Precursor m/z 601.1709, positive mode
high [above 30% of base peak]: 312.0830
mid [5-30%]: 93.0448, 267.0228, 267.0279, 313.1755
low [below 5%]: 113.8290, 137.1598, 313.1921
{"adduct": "[2M+Na]+", "formula": "C11H19N3O2S2", "smiles": "C(C(O)CSc1nnc(NCC)s1)C1(O)CCC1", "instrument": "Bruker timsTOF Pro 2", "collision_energy": "60 eV", "ccs": "238.2"}
